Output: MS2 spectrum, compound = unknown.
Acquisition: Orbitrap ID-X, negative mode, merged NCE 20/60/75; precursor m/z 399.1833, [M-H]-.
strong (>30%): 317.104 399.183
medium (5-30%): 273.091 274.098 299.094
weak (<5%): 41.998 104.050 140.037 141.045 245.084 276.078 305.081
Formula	C24H24N4O2
Groups	amide, benzene ring, pyridine, pyrazole
Smiles	Cc1ccc(-n2[nH]c3c(cnc4ccc(C(=O)NC5CCCCC5)cc43)c2=O)cc1
